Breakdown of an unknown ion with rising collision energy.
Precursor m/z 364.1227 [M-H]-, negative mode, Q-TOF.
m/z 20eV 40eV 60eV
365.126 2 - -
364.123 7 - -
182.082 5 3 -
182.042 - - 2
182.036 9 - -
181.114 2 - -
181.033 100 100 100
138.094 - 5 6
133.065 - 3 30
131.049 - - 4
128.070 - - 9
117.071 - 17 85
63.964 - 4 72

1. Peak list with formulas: 181.033 C9H9O2S-, 117.071 C9H9-, 63.964 O2S-
2. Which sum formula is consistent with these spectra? C18H23NO5S
3. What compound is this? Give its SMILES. O=C(O)C1CCCN(C(=O)CCS(=O)(=O)c2ccc3c(c2)CCC3)C1
